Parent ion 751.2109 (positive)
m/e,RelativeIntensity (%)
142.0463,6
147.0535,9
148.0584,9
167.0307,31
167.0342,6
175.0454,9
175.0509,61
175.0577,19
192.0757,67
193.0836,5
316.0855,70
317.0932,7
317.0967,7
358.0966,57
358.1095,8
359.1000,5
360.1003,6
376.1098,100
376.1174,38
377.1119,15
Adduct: [2M+H]+
Formula: C18H15F2N3O4
Fragments: 376.1098 C18H16F2N3O4+; 167.0307 C9H5F2O+; 142.0463 C7H6F2N+
Groups: carboxylic acid, amide, benzene ring, imidazole, aryl fluoride
Smiles: O=C(O)CC(NC(=O)Cn1c(=O)[nH]c2ccccc21)c1ccc(F)cc1F
Instrument: Bruker timsTOF Pro 2
Collision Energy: 40 eV
Ccs: 258.5
